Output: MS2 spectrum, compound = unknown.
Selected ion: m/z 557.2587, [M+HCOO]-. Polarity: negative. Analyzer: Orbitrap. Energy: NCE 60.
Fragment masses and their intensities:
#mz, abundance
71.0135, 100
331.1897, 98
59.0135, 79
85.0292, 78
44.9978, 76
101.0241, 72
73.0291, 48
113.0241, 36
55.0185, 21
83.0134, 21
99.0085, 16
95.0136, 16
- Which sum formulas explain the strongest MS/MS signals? 331.1897 C20H27O4-; 85.0292 C4H5O2-; 71.0135 C3H3O2-; 59.0135 C2H3O2-; 44.9978 CHO2-
- Looking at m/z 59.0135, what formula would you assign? C2H3O2-
- Which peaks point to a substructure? 113.0241 = hexuronic-acid or hexose ring fragment; 59.0135 = acetate or sugar cross-ring ion
- Empirical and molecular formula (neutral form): C26H40O10
- What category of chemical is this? Organooxygen compounds / Carbohydrates and carbohydrate conjugates
- Annotation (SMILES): C=C1CCC2C(C)(CO)C(OC3OC(CO)C(O)C(O)C3O)CCC2(C)C1CC=C1C(=O)OCC1O
- Substance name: 3-O-beta-D-Glucopyranosylandrographolide
- Isolated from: Andrographis paniculata
